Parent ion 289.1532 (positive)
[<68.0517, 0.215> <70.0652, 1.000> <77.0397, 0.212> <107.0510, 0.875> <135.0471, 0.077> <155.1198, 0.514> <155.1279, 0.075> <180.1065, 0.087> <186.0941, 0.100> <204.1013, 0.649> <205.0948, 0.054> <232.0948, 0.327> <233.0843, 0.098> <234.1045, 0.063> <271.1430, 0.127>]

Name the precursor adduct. [M+H]+
Neutral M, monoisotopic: 288.1474
Which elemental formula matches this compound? C16H20N2O3
In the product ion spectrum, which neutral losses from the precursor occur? H2O (water) to 271.1430
Notes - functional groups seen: amide; phenol; benzene ring; pyrrolidine
Assigned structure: c1ccc(O)c(CC(=O)N2CCCC2C(=O)NC2CC2)c1
Name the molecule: N-cyclopropyl-1-[2-(2-hydroxyphenyl)acetyl]pyrrolidine-2-carboxamide
Which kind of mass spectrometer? Bruker timsTOF Pro 2
CE: 20/40/60 eV combined
CCS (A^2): 167.1
